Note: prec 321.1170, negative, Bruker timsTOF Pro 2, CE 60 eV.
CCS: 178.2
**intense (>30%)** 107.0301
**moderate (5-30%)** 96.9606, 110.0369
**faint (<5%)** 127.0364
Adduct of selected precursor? [M-H]-
Determine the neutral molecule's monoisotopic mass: 322.1241
Formula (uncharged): C15H16F2N4O2
Fragmentation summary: 127.0364 C7H5F2-, 107.0301 C7H4F-
Any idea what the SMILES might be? [nH]1nc(C)nc1C1OCCC1NC(=O)c1cc(C)c(F)cc1F
Exam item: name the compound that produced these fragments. 2,4-difluoro-5-methyl-N-[(2R,3S)-2-(3-methyl-1H-1,2,4-triazol-5-yl)oxolan-3-yl]benzamide
